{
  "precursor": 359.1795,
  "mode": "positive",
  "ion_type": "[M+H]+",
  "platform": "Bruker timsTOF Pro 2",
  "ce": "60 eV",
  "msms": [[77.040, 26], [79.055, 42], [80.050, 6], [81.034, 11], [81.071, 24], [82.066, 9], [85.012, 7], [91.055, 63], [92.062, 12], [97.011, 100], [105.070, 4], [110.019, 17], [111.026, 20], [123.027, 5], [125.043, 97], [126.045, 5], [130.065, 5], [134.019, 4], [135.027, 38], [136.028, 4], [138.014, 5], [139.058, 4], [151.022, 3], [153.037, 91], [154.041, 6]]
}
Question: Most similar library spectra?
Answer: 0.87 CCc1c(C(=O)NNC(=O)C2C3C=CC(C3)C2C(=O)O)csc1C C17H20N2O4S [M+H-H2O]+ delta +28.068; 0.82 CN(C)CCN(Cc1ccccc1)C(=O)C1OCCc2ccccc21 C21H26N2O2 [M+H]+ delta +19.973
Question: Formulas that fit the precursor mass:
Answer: C20H26N2O2S (+2.0 ppm), C17H25ClF2N4 (-3.8 ppm), C14H28F2N2O4S (-4.4 ppm), C14H26ClF3N4O (-7.0 ppm), C17H27F5S (-8.8 ppm); 68 CHNOPSFCl formulas within 10 ppm
Question: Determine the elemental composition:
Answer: C20H26N2O2S
Question: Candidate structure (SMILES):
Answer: CCc1c(C(=O)N2CC3(C2)CN(C(=O)C2CC24CCC4)C3)csc1C
